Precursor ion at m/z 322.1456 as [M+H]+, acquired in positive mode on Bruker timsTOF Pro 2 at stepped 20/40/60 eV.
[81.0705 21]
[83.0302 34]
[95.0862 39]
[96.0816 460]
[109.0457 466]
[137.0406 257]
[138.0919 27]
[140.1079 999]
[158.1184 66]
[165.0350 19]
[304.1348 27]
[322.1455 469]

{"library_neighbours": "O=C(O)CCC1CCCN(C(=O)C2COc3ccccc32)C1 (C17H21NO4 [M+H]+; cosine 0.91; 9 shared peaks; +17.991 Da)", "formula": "C17H20FNO4", "fragments": "158.1184 C8H16NO2+, 140.1079 C8H14NO+, 137.0406 C8H6FO+, 109.0457 C7H6F+, 96.0816 C6H10N+, 95.0862 C7H11+, 83.0302 C5H4F+", "rdbe": "8", "smiles": "O=C(O)CCC1CCCN(C(=O)C2Cc3cc(F)ccc3O2)C1"}
